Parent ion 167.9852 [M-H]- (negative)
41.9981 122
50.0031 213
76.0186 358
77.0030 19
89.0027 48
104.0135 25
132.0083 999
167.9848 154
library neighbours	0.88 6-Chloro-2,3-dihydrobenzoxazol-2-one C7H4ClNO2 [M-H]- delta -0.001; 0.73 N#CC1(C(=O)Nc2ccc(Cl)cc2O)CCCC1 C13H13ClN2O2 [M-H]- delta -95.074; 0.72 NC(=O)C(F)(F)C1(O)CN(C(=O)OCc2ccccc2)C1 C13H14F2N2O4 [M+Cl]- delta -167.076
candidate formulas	C6H4NO3P (-2.4 ppm), C7H4ClNO2 (-3.4 ppm)
formula	C7H4ClNO2
diagnostic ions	41.9981 = cyanate
rdbe	6
class	Benzoxazoles / Benzoxazolones
name	chlorzoxazone
smiles	O=c1[nH]c2cc(Cl)ccc2o1
instrument	Orbitrap ID-X
collision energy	NCE 60
